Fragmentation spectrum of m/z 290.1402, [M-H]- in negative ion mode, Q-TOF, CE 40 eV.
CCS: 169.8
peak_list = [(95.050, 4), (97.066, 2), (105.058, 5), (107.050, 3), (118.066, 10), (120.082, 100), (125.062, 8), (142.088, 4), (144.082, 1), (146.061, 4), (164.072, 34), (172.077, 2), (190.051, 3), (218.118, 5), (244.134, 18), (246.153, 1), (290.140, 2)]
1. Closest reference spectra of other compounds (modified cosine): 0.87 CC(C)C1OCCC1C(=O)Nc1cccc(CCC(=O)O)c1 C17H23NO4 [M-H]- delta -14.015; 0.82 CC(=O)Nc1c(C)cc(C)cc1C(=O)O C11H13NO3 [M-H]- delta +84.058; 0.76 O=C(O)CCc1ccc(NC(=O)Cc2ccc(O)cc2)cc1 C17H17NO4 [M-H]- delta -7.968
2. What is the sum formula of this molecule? C16H21NO4
3. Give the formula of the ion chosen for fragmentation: C16H20NO4-
4. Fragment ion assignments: 244.134 C15H18NO2-; 164.072 C9H10NO2-; 120.082 C8H10N-
5. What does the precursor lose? CH2O2 (formic acid (or H2O + CO)) to 244.134
6. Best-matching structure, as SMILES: O=C(O)CCc1cccc(NC(=O)CC2CCCCO2)c1
7. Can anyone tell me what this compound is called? 3-{3-[2-(oxan-2-yl)acetamido]phenyl}propanoic acid
